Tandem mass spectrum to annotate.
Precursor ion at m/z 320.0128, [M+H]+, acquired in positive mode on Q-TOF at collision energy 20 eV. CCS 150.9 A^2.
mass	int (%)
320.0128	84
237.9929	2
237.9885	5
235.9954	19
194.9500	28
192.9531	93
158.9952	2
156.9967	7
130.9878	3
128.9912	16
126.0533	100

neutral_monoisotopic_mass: 319.0057. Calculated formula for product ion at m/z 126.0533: C4H7F3N+. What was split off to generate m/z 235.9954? C2H3F3. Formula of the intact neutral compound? C10H10ClF4NO2S. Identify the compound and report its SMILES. CN(CCC(F)(F)F)S(=O)(=O)c1cc(F)ccc1Cl.
